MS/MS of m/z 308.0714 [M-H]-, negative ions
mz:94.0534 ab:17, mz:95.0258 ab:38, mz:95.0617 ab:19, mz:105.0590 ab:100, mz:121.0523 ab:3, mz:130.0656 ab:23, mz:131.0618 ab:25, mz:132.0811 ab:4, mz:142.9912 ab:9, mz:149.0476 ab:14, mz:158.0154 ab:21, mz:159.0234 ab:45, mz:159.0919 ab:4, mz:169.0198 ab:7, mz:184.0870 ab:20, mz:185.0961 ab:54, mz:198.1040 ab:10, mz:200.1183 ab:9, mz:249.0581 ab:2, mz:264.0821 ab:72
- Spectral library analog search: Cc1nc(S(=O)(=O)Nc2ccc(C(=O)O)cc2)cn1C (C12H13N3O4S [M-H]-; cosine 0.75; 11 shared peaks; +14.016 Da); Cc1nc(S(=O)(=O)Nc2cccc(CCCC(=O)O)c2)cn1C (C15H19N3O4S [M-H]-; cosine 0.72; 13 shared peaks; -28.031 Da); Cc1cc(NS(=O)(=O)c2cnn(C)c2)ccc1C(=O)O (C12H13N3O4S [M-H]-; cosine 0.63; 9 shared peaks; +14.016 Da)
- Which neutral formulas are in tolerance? C13H15N3O4S (+1.1 ppm), C10H16FN3O5S (-2.6 ppm), C18H12FNO3 (-4.7 ppm), C9H8F5N7 (+8.2 ppm); 57 CHNOPSFCl formulas within 10 ppm
- What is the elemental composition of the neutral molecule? C13H15N3O4S
- Which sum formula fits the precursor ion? C13H14N3O4S-
- Annotated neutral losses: CO2 (carbon dioxide) to 264.0821
- Top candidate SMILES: O=C(O)c1ccc(NS(=O)(=O)c2cn(C)c(C)n2)cc1C
- Which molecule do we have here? 4-(1,2-dimethyl-1H-imidazole-4-sulfonamido)-2-methylbenzoic acid
- Instrument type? Bruker timsTOF Pro 2
- CE: 40 eV
- CCS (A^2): 164.5
